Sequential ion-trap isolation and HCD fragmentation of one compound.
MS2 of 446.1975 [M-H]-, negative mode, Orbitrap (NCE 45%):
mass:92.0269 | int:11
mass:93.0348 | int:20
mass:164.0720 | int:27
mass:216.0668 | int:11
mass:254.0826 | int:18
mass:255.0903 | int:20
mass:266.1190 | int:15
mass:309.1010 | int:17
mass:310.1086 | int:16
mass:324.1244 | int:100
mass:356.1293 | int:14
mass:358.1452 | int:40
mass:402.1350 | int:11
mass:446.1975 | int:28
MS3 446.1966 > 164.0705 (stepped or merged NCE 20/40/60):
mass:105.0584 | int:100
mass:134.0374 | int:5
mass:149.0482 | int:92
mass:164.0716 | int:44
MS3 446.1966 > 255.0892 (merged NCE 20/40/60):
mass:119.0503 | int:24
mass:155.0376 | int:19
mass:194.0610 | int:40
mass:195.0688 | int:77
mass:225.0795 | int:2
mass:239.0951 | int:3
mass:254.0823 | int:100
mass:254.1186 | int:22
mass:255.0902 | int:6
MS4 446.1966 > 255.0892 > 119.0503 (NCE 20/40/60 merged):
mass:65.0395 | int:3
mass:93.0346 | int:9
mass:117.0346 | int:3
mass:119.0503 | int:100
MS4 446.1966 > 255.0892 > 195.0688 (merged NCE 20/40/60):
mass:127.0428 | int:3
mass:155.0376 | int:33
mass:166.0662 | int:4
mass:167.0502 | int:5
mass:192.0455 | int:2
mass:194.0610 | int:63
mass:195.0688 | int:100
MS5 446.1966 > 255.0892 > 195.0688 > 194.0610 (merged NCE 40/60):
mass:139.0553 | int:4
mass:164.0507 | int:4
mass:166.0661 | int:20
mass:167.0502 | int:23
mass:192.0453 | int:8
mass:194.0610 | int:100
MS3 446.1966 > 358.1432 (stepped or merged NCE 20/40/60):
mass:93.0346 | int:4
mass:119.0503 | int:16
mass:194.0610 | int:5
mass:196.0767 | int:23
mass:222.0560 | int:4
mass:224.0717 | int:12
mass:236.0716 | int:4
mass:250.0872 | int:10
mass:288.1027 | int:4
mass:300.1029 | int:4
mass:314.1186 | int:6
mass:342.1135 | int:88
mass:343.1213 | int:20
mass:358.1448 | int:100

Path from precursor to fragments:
C27H28NO5- -(C18H18O3)-> C9H10NO2-
C27H28NO5- -(C12H15O2)-> C15H13NO3- -(C7H6NO2)-> C8H7O-
C27H28NO5- -(C12H15O2)-> C15H13NO3- -(C2H4O2)-> C13H9NO- -(H)-> C13H8NO-
C27H28NO5- -(C4H8O2)-> C23H20NO3-
- What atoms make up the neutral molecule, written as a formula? C27H29NO5
- Proposed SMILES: CCOc1ccc(C2C(C(=O)OC)=C(C)NC3=C2C(=O)CC(c2ccc(OC)cc2)C3)cc1
